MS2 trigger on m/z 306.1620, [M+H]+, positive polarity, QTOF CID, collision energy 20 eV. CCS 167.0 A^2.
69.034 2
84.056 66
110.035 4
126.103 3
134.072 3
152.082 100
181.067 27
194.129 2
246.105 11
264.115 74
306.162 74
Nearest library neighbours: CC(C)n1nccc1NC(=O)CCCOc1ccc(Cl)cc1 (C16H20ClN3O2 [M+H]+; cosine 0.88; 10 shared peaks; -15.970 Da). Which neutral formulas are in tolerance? C9H20FN9S (+0.3 ppm), C11H23F4N3S (-0.5 ppm), C16H20FN3O2 (+2.5 ppm), C16H23N3OS (-4.8 ppm), C9H17F2N9O (+7.6 ppm); 20 CHNOPSFCl formulas within 10 ppm. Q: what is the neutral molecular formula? C16H20FN3O2. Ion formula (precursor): C16H21FN3O2+. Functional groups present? amide, tertiary amine, nitrile, benzene ring, morpholine, aryl fluoride. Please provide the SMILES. CC(C#N)CNC(=O)C(c1cccc(F)c1)N1CCOCC1.
